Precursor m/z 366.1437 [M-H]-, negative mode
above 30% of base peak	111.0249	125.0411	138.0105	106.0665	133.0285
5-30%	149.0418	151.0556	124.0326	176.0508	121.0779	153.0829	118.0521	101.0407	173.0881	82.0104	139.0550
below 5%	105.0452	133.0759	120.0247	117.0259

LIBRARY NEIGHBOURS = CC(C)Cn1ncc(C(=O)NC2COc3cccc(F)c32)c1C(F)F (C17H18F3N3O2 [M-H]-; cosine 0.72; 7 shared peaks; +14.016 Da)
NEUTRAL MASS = 367.1508
CANDIDATE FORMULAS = C18H20F3N3O2 (+0.6 ppm), C19H24F2NO2P (-0.8 ppm), C15H27ClFN3O2S (+3.6 ppm), C11H17F4N9O (+4.8 ppm); 74 CHNOPSFCl formulas within 10 ppm
FORMULA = C18H20F3N3O2
GROUPS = amide; benzene ring; pyrazole; aryl fluoride
SMILES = CC(C)Cn1ncc(C(=O)NC2c3cccc(F)c3OC2C)c1C(F)F
INSTRUMENT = Bruker timsTOF Pro 2
COLLISION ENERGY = 60 eV
CCS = 187.4
